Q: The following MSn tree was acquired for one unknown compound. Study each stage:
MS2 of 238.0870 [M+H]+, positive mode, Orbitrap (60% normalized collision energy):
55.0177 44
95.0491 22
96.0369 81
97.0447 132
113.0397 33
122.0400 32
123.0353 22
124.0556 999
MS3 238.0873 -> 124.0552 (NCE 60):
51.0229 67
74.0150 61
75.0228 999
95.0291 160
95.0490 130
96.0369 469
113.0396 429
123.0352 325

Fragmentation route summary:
C12H13FNO3+ -(C5H6O3)-> C7H7FN+
{"formula": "C12H12FNO3", "smiles": "c1ccc(F)cc1N1CC(C(=O)O)CCC1=O"}
